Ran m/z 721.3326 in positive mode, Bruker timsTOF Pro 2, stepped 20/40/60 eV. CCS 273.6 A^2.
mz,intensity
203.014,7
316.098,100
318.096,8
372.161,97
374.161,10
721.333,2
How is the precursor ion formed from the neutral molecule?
[2M+Na]+
What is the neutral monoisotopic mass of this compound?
349.1712
Assigned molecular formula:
C19H27NO3S
What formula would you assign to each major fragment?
372.161 C19H27NNaO3S+, 316.098 C15H19NNaO3S+, 203.014 C9H8NaO2S+
Enter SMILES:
CC(C)CC(NC(=O)C1Cc2ccccc2S1)C(=O)OC(C)(C)C
